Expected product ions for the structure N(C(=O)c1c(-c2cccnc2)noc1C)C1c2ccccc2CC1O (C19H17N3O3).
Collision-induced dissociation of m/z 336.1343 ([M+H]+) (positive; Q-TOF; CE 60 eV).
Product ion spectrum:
77.039	48
78.034	34
79.042	45
79.055	50
91.054	20
103.055	49
104.050	7
105.045	16
105.070	100
106.029	5
115.055	42
117.045	14
119.025	5
121.040	6
131.061	16
133.065	34
145.040	55
149.071	4
159.056	12
204.077	9
